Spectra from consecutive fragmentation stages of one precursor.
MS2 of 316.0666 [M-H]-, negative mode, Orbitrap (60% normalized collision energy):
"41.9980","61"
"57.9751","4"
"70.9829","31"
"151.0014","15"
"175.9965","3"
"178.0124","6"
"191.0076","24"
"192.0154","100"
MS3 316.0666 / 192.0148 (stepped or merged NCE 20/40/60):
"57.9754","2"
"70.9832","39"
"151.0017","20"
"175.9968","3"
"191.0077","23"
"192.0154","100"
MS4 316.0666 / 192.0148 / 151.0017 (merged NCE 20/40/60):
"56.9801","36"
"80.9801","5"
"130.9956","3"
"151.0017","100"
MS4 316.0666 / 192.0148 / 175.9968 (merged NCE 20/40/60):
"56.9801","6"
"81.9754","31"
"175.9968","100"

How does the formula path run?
C14H11FN5OS-, minus C5H6N3O gives C9H5FN2S-, minus CHN2 gives C8H4FS-
C14H11FN5OS-, minus C5H6N3O gives C9H5FN2S-, minus H2N gives C9H3FNS-
Formula	C14H12FN5OS
Class	Organoheterocyclic compounds > Azoles > Thiazoles
Smiles	CC(=NNc1nc(-c2ccc(F)cc2)cs1)c1nonc1C
